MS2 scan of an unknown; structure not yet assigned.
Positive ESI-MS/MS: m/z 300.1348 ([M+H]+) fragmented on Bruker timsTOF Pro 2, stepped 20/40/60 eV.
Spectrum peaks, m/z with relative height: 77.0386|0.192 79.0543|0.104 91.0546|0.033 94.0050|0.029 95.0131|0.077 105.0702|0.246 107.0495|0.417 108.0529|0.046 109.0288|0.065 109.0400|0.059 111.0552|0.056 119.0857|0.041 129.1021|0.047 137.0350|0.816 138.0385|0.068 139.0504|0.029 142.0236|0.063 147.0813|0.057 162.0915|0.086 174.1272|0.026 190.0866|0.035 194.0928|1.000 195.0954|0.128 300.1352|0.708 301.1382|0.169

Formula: C16H17N3O3
Smiles: CC1CN(C(=O)c2ccc(=O)n(C)n2)Cc2ccccc2O1
